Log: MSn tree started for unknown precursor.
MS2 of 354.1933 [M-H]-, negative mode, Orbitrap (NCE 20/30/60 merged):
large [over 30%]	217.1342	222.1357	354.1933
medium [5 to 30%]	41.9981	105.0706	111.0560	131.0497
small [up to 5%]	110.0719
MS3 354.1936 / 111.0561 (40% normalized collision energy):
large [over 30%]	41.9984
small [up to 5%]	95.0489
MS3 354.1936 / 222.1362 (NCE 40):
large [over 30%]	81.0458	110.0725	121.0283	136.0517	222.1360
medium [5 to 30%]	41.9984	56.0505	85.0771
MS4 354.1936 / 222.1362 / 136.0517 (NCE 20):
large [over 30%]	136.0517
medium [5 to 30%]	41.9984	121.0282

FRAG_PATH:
C19H24N5O2-, minus C14H17N3O gives C5H7N2O-
C19H24N5O2-, minus C9H8O gives C10H16N5O-, minus C4H10N2 gives C6H6N3O-
Deduce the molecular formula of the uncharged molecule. C19H25N5O2. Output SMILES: Cc1ccc(CC(=O)N2CCN(C(=O)Nc3cc(C)nn3C)CC2)cc1.
